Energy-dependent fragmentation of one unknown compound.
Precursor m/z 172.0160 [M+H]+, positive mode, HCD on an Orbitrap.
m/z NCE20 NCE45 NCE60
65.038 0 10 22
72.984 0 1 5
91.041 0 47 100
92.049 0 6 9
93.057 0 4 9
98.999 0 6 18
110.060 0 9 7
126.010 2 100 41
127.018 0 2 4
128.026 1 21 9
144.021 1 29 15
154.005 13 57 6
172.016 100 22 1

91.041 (C6H5N+) becomes the base peak at high energy, while 172.016 (C7H7ClNO2+) holds that role at low energy.
{"formula": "C7H6ClNO2", "name": "5-Chloro-4-methylnicotinic acid", "smiles": "Cc1c(Cl)cncc1C(=O)O"}
